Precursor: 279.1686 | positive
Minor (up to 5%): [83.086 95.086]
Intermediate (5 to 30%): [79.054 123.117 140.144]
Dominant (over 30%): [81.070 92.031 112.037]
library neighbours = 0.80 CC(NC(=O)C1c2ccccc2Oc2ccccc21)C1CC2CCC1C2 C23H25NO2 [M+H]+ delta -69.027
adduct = [M+H]+
formula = C13H21F3N2O
rdbe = 3
smiles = O=C(CNCC(F)(F)F)NC1CC1C1CCCCC1
instrument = Bruker timsTOF Pro 2
collision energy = 40 eV
ccs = 165.6
